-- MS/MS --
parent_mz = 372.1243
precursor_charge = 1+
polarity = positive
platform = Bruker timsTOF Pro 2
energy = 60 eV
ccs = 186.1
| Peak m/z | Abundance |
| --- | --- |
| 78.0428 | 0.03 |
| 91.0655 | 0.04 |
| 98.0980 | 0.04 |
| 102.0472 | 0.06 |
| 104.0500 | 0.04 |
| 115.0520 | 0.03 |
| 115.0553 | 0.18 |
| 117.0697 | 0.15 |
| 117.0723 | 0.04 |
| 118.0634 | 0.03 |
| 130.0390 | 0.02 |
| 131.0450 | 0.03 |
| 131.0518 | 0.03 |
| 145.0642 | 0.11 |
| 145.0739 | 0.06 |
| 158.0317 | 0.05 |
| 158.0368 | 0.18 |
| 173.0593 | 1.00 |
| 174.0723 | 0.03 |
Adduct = [M+Na]+
Formula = C18H23NO4S
Smiles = c1cccc2oc(CC)c(C(=O)N(C)C3CCCC3S(C)(=O)=O)c12
